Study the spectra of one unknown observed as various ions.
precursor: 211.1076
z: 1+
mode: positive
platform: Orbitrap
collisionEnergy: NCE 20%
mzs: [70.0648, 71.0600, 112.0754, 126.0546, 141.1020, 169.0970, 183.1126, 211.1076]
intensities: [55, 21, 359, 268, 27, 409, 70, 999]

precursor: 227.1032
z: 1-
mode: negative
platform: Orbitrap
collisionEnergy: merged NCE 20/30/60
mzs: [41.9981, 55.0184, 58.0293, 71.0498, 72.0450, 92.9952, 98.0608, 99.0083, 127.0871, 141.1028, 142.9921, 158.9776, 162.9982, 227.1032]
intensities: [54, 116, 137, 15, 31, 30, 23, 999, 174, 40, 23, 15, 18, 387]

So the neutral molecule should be 228.1109 from 211.1076 as [M+H-H2O]+; 228.1105 from 227.1032 as [M-H]-.
FORMULA	C10H16N2O4
FRAGMENTS	from the [M-H]- precursor, 127.0871 C6H11N2O-; 99.0083 C4H3O3-; 58.0293 C2H4NO-; 55.0184 C3H3O-; 41.9981 CNO-
SMILES	CC(=O)N1CCN(C(=O)CCC(=O)O)CC1
